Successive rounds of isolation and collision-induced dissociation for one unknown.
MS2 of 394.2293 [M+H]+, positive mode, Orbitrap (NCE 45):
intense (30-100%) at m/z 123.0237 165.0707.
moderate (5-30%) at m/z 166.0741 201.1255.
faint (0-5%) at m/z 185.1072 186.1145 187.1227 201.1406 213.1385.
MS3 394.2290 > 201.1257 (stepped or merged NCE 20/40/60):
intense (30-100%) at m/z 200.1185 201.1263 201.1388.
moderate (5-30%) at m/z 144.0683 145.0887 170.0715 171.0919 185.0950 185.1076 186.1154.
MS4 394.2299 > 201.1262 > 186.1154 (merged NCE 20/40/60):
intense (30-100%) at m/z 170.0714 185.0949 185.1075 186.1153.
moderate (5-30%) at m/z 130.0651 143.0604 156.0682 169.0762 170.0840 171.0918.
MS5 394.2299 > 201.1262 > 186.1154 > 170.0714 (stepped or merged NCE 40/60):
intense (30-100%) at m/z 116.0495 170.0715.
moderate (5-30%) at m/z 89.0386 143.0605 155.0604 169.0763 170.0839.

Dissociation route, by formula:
C24H29FN3O+ -(C12H14FO)-> C12H15N3+ -(HN)-> C12H14N2+
FORMULA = C24H28FN3O
SMILES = CN1CCN2c3c(cccc31)C1CN(CCCC(=O)c3ccc(F)cc3)CCC12
NAME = lumateperone
